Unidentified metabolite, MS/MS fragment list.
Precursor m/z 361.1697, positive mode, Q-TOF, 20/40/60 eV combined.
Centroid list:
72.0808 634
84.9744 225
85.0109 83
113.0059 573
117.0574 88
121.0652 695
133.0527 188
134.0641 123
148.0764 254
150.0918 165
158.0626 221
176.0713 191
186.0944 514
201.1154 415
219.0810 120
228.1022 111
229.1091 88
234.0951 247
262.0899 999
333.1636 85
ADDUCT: [M+H]+
FORMULA: C18H24N4O2S
SMILES: CCc1nnsc1C(=O)NCC(c1ccc(OC)cc1)N1CCCC1
